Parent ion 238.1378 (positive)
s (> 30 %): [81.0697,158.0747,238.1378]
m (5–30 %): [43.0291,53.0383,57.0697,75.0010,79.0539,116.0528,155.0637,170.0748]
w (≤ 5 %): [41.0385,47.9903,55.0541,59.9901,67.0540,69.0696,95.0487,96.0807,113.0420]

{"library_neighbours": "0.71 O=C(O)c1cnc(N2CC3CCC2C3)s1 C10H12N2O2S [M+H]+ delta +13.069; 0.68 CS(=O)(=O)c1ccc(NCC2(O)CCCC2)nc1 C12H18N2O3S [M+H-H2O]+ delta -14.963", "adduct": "[M+H-H2O]+", "neutral_mass": "255.1405", "formula": "C12H21N3OS", "fragments": "158.0747 C6H12N3S+, 81.0697 C6H9+, 79.0539 C6H7+", "smiles": "CC(C)(C)c1nsc(NCC2(O)CCCC2)n1", "instrument": "Orbitrap ID-X, MSn scans merged into one pseudo-MS2", "collision_energy": "merged NCE 20/30/40/60"}
